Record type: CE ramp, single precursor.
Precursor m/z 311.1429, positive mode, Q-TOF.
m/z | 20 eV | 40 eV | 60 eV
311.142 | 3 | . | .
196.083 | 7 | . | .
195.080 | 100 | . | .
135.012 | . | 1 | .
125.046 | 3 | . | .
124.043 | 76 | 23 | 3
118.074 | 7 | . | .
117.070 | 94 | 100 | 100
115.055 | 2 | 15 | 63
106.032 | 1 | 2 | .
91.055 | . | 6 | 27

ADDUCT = [M+H]+
FRAGMENTS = 124.043 C3H10NO2S+, 117.070 C9H9+, 115.055 C9H7+, 91.055 C7H7+
FORMULA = C15H22N2O3S
SMILES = CN(CCS(=O)(=O)CCC(N)=O)C1CCc2ccccc21
